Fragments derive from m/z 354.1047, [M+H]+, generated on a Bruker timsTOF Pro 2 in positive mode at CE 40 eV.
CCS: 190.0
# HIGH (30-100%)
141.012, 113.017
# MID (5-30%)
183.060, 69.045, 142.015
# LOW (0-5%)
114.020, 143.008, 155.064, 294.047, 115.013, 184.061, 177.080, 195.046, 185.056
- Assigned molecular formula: C16H20ClN3O2S
- Identified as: N-(4-chloro-2-methoxy-5-methylphenyl)-2-{[1-(propan-2-yl)-1H-imidazol-2-yl]sulfanyl}acetamide
- Deduced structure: c1(NC(=O)CSc2nccn2C(C)C)cc(C)c(Cl)cc1OC
